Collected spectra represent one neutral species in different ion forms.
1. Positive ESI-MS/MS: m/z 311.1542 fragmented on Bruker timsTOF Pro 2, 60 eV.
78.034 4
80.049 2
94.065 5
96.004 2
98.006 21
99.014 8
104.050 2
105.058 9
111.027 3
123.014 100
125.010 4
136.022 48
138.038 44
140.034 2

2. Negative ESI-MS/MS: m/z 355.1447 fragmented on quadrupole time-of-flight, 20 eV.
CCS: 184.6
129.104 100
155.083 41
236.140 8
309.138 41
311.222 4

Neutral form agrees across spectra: 310.1469 from 311.1542 as [M+H]+, 310.1465 from 355.1447 as [M+HCOO]-.
Q: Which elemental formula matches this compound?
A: C14H22N4O2S
Q: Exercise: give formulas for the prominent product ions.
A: from the [M+H]+ precursor, 138.038 C7H8NS+, 136.022 C7H6NS+, 123.014 C6H5NS+, 99.014 C4H5NS+, 98.006 C4H4NS+
Q: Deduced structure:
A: CC(C)CNC(=O)CNC(=O)NC(c1nccs1)C1CC1
